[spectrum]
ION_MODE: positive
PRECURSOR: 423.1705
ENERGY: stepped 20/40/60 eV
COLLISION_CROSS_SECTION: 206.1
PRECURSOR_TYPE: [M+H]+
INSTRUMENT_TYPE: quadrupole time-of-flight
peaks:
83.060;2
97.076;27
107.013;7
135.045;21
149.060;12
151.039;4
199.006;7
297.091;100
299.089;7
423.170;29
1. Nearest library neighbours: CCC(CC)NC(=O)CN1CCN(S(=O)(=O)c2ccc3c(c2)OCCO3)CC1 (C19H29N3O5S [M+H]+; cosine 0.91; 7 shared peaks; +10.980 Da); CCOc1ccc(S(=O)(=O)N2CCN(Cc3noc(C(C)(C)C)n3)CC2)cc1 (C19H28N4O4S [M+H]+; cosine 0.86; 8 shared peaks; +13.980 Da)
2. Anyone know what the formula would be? C19H26N4O5S
3. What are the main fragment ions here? 297.091 C13H17N2O4S+; 135.045 C8H7O2+; 97.076 C5H9N2+
4. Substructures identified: tertiary amine, sulfonamide, benzene ring, piperazine
5. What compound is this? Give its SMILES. O=S(=O)(c1ccc2c(c1)OCCO2)N1CCN(Cc2noc(C(C)(C)C)n2)CC1
